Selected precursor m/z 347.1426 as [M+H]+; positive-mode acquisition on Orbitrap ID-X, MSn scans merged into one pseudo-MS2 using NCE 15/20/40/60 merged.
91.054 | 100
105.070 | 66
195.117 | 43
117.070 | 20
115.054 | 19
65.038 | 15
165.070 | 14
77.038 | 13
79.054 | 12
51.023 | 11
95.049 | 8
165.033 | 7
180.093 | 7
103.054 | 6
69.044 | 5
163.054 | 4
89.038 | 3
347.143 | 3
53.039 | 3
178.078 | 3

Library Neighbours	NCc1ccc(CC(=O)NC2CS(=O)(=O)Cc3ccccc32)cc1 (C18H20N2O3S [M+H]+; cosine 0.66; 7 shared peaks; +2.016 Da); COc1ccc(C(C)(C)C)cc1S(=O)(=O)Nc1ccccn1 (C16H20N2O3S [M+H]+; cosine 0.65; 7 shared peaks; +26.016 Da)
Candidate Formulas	C18H22N2O3S (+0.6 ppm), C8H18ClF3N10 (-1.0 ppm), C21H18F4 (+2.5 ppm), C15H20F6O2 (-4.1 ppm), C14H21F2N4O2P (-4.9 ppm); 41 CHNOPSFCl formulas within 5 ppm
Formula	C18H22N2O3S
Diagnostic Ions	91.054 = benzyl/tropylium, 77.038 = phenyl
Smiles	Cc1ccc(CNC(=O)CN(Cc2ccccc2)S(C)(=O)=O)cc1
